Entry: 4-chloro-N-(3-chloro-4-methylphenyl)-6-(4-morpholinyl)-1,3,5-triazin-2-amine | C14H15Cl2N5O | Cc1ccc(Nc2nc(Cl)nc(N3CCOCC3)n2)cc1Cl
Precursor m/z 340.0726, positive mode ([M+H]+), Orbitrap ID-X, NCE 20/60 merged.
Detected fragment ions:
(69.045,11)
(105.021,3)
(113.071,14)
(130.017,2)
(132.068,2)
(138.066,3)
(167.037,13)
(185.987,4)
(192.032,15)
(193.053,5)
(218.048,9)
(228.009,11)
(260.070,2) <C12H11ClN5+>
(296.046,4) <C12H12Cl2N5+>
(340.073,100) <C14H16Cl2N5O+>
